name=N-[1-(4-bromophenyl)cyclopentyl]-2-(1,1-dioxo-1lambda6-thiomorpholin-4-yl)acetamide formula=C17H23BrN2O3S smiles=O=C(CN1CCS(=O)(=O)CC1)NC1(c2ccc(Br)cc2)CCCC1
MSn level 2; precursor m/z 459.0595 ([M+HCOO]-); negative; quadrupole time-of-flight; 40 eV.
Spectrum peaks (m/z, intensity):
```
78.9855 | 4
105.0008 | 2
264.0041 | 4
295.0453 | 100
307.0445 | 6
321.0613 | 51
349.0935 | 24
413.0522 | 7
```
Collision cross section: 197.0
